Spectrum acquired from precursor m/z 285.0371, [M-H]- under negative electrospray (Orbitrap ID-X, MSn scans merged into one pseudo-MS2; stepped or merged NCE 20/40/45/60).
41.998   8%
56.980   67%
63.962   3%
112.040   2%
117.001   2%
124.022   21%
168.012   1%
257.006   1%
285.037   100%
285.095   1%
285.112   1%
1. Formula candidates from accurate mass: C11H14N2O3S2 (-0.7 ppm), C8H12F2N2O5S (+3.1 ppm), C11H12ClFN4S (-4.0 ppm); 28 CHNOPSFCl formulas within 5 ppm
2. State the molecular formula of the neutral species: C11H14N2O3S2
3. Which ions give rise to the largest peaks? 124.022 C6H6NS-, 56.980 C2HS-, 41.998 CNO-
4. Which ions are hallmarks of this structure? 41.998 = cyanate
5. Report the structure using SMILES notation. C1CCC1S(=O)(=O)NC(=O)c1cnc(C2CC2)s1
